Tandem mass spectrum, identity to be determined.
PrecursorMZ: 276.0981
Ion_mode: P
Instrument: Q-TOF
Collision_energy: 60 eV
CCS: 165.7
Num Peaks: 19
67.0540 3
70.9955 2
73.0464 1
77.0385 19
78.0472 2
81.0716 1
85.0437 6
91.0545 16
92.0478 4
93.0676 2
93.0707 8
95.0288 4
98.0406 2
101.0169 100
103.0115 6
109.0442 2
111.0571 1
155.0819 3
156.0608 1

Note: [M+H]+ assumed; M = 276.0981 - 1.0073 = 275.0908 Da.
Formula: C11H15F2N3OS, +1.6 ppm, RDBE 5 (one of 28 candidates at 10 ppm).
Key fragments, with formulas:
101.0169 C3H5N2S+, loss of C8H11F2NO
92.0478 C6H6N+, loss of C5H10F2N2OS
91.0545 C7H7+, loss of C4H9F2N3OS
85.0437 C5H6F+, loss of C6H10FN3OS
77.0385 C6H5+, loss of C5H11F2N3OS
Give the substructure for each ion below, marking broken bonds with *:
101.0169 *c1snnc1C
Pretty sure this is N-[(4,4-difluorocyclohexyl)methyl]-4-methyl-1,2,3-thiadiazole-5-carboxamide, C11H15F2N3OS, SMILES Cc1nnsc1C(=O)NCC1CCC(F)(F)CC1.
